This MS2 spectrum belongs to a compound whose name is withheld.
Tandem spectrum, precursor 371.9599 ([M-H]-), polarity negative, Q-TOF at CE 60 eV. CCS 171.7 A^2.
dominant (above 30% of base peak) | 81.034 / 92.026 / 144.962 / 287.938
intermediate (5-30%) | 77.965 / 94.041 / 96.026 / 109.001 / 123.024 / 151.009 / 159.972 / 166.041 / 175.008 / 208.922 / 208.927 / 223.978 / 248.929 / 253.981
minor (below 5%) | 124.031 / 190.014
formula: C11H8Cl2F3N3O2S
smiles: O=S(=O)(Nc1ccn(CC(F)(F)F)n1)c1cccc(Cl)c1Cl
